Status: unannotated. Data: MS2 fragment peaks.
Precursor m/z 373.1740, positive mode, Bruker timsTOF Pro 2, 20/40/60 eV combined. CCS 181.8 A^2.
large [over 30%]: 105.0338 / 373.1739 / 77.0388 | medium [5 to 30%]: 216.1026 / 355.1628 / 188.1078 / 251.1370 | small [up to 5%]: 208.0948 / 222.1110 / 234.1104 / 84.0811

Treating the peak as [M+H]+ leaves a neutral of 373.1740 - 1.0073 = 372.1667 Da.
Formula: C18H23F3N2O3, +1.7 ppm, RDBE 7 (one of 81 candidates at 10 ppm).
Which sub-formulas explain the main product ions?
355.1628 C18H22F3N2O2+, loss of water (H2O)
251.1370 C11H18F3N2O+, loss of C7H6O2
188.1078 C9H15FNO2+, loss of C9H9F2NO
105.0338 C7H5O+, loss of C11H19F3N2O2; benzoyl
77.0388 C6H5+, loss of C12H19F3N2O3; phenyl
We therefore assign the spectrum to CCC(NC(=O)C1CCCN(C(=O)c2ccccc2)C1)C(O)C(F)(F)F, a compound of formula C18H23F3N2O3.
Other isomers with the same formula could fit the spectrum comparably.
